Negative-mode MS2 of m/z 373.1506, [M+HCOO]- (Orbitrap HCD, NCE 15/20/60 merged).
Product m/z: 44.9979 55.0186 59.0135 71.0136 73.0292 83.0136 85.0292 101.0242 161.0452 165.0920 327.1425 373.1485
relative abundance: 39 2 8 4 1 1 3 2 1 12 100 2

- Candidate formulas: C12H20F4N4O2 (+0.5 ppm), C16H24O7 (+0.6 ppm), C14H24ClF3N2O (-1.6 ppm); 23 CHNOPSFCl formulas within 5 ppm
- State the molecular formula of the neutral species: C16H24O7
- Molecular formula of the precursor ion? C17H25O9-
- Which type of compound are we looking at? Organooxygen compounds / Carbohydrates and carbohydrate conjugates
- Moieties: alcohol, glycoside, benzene ring
- Canonical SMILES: CC(O)CCc1ccc(OC2OC(CO)C(O)C(O)C2O)cc1
